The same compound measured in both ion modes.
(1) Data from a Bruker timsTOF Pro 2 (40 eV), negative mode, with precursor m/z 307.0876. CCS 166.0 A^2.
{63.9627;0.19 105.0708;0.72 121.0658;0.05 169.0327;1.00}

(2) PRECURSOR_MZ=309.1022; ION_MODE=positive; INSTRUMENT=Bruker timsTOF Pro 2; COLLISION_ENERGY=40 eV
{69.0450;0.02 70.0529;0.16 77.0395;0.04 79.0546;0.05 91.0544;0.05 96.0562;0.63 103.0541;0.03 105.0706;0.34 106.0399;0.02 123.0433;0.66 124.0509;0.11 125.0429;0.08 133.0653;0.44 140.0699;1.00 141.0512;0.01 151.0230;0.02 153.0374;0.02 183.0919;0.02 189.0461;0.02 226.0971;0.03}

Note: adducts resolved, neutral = 308.0949 from 307.0876 as [M-H]-, 308.0949 from 309.1022 as [M+H]+.
Q: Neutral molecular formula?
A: C13H16N4O3S
Q: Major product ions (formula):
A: from the [M+H]+ precursor, 125.0429 C7H9S+; 124.0509 C5H6N3O+; 105.0706 C8H9+; 96.0562 C4H6N3+; 91.0544 C7H7+
Q: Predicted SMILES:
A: Cc1ccc(C)c(S(=O)(=O)Nc2c(C(N)=O)n[nH]c2C)c1
